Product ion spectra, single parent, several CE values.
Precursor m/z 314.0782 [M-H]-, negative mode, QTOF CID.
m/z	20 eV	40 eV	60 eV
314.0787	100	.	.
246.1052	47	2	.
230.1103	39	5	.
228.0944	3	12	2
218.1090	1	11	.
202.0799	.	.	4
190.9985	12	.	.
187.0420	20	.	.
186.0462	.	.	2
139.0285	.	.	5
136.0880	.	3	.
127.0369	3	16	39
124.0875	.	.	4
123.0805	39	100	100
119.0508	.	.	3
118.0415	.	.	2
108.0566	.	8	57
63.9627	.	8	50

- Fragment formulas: 190.9985 C7H5F2O2S-, 127.0369 C7H5F2-, 108.0566 C5H6N3-, 63.9627 O2S-
- State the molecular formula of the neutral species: C13H15F2N3O2S
- In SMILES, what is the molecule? CC(C)c1cc(NS(=O)(=O)Cc2ccc(F)cc2F)[nH]n1
